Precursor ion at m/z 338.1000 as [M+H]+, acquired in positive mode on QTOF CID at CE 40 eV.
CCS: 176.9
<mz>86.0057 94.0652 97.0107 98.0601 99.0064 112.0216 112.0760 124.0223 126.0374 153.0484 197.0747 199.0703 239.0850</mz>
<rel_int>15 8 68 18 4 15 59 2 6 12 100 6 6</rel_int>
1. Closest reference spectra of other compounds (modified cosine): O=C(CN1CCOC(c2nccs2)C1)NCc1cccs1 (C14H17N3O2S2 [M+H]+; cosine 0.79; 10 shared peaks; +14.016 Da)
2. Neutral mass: 337.0919
3. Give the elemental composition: C15H19N3O2S2
4. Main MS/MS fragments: 197.0747 C9H13N2OS+; 112.0760 C6H10NO+; 97.0107 C5H5S+
5. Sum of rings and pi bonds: 8
6. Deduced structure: CC(C(=O)NCc1cccs1)N1CCOC(c2nccs2)C1
